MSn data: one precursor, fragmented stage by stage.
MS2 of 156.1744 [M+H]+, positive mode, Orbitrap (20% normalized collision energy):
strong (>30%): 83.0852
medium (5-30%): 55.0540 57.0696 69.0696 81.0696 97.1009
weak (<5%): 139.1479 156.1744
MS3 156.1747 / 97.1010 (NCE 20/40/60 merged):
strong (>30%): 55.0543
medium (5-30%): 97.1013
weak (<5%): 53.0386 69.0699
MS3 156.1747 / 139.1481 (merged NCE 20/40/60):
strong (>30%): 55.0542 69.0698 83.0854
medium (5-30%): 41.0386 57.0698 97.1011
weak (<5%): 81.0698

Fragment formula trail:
C10H22N+, minus C3H9N gives C7H13+
C10H22N+, minus H3N gives C10H19+
1. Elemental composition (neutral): C10H21N
2. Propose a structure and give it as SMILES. CC1CCC(C(C)C)C(N)C1
3. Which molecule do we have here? 2-Isopropyl-5-methylcyclohexanamine
